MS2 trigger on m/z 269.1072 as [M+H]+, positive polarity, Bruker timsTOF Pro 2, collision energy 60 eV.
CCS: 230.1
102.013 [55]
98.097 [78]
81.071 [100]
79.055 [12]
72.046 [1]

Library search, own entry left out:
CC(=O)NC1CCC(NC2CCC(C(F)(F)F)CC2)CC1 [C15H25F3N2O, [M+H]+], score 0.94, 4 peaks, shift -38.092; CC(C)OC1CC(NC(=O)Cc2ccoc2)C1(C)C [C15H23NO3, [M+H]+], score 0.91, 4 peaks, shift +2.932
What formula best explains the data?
C11H16N4O2S
Assign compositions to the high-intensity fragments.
102.013 C2H4N3S+, 98.097 C6H12N+, 81.071 C6H9+, 79.055 C6H7+
2D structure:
N(C(=O)C(NC(C)=O)C1CCCC1)c1nncs1
